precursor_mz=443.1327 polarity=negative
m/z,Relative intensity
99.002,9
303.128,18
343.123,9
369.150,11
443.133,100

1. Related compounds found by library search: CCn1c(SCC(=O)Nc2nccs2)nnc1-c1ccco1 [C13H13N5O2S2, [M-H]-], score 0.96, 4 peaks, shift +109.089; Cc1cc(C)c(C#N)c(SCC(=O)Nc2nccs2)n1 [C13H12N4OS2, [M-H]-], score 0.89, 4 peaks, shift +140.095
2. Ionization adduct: [M-H]-
3. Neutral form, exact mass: 444.1402
4. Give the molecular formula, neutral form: C20H24N6O2S2
5. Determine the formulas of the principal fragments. 343.123 C17H19N4O2S-; 303.128 C15H19N4OS-; 99.002 C3H3N2S-
6. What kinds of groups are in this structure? amide, thioether, benzene ring, thiazole
7. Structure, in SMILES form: Cc1cccc(C(=O)NC(c2nnc(SCC(=O)Nc3nccs3)n2C)C(C)C)c1
8. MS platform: Orbitrap ID-X
9. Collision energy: NCE 20%
